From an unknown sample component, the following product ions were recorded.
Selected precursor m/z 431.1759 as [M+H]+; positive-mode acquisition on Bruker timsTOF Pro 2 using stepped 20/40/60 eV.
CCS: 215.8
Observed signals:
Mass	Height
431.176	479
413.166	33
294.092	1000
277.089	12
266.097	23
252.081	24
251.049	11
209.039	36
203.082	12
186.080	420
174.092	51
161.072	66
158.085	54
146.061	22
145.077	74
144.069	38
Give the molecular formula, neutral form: C21H26N4O4S
Translate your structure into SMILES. CCOc1ccc(NC(=O)CCc2nc3cc(S(=O)(=O)N(C)C)ccc3n2C)cc1
State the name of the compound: 3-[5-(dimethylsulfamoyl)-1-methyl-1H-1,3-benzodiazol-2-yl]-N-(4-ethoxyphenyl)propanamide
